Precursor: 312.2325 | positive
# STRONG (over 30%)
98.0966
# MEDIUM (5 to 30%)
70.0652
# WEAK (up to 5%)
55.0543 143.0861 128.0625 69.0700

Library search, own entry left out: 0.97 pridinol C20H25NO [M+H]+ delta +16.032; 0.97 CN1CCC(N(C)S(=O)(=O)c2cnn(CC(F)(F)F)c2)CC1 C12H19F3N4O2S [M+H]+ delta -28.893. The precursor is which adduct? [M+H]+. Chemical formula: C21H29NO. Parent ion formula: C21H30NO+. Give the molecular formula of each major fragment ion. 98.0966 C6H12N+, 70.0652 C4H8N+, 55.0543 C4H7+. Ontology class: Organic nitrogen compounds > Organonitrogen compounds > Amines. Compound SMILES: OC(CCN1CCCCC1)(c1ccccc1)C1CC2C=CC1C2. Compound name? biperiden. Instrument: Orbitrap ID-X. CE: NCE 60.
